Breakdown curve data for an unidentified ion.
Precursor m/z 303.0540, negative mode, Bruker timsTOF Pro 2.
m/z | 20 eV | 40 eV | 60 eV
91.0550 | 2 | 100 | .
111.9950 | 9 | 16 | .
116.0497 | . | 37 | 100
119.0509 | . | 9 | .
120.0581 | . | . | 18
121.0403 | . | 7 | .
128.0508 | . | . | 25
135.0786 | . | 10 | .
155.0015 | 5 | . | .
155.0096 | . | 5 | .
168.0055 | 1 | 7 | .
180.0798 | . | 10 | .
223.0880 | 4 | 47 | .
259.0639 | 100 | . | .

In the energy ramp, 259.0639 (C14H12ClN2O-) starts as the base peak and 116.0497 (C8H6N-) ends as it.
- Which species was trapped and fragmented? [M-H]-
- Annotate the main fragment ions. 259.0639 C14H12ClN2O-, 223.0880 C14H11N2O-, 128.0508 C9H6N-, 116.0497 C8H6N-, 111.9950 C5H3ClN-, 91.0550 C7H7-
- Assigned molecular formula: C15H13ClN2O3
- Annotation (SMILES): O=C(O)C(Cc1ccccc1)NC(=O)c1cc(Cl)ccn1
- Chemical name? 2-[(4-chloropyridin-2-yl)formamido]-3-phenylpropanoic acid
